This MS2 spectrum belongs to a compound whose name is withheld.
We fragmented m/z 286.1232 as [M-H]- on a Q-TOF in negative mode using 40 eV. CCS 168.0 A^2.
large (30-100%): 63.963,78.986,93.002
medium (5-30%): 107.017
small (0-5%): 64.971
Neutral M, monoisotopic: 287.1304. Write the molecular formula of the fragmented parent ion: C12H20N3O3S-. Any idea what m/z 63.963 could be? O2S-. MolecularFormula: C12H21N3O3S. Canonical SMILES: CCn1nc(C)cc1C(=O)NC(C)CS(=O)(=O)CC.
